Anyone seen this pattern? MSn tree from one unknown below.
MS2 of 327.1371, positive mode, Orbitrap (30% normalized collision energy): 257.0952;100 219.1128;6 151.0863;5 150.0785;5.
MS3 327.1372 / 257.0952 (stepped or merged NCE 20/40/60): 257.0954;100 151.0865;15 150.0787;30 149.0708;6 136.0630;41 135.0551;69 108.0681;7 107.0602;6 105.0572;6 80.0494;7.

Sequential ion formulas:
C15H23N2O4S+, minus C4H6O gives C11H17N2O3S+
Q: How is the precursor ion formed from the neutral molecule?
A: [M+H]+
Q: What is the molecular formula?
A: C15H22N2O4S
Q: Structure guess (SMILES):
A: CC(C)S(=O)(=O)Nc1ccc2c(c1)OCC(C)(C)C(=O)N2C
